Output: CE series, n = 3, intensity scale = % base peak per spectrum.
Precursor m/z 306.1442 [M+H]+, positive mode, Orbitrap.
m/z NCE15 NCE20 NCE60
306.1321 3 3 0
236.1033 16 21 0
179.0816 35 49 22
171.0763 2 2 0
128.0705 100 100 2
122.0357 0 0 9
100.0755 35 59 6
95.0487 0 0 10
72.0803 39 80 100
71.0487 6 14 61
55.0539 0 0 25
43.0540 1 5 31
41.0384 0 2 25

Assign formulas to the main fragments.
236.1033 C11H14N3O3+; 179.0816 C9H11N2O2+; 100.0755 C5H10NO+; 72.0803 C4H10N+; 71.0487 C4H7O+; 55.0539 C4H7+; 43.0540 C3H7+; 41.0384 C3H5+
MolecularFormula:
C15H19N3O4
Can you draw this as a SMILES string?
COc1ccc(-c2noc(CNC(=O)C(C)C)n2)cc1OC
